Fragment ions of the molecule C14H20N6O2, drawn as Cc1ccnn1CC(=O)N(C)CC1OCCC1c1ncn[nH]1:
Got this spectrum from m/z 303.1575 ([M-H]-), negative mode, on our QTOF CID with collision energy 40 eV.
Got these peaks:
94.041 6 C4H4N3-
107.049 4
108.057 11 C5H6N3-
120.056 5 C6H6N3-
121.061 4
135.067 3 C6H7N4-
151.099 12 C7H11N4-
163.099 8 C8H11N4-
179.094 4 C8H11N4O-
181.109 100 C8H13N4O-
Collision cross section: 171.2
